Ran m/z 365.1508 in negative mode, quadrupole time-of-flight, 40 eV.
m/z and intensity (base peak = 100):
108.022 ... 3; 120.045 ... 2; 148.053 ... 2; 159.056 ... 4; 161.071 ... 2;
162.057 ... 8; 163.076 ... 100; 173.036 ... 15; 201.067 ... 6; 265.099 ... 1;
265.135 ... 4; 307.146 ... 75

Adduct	[M-H]-
Formula	C21H22N2O4
Smiles	CC1(C)Cc2cccc(OCC(=O)Nc3ccc4c(c3)NC(=O)CC4)c2O1
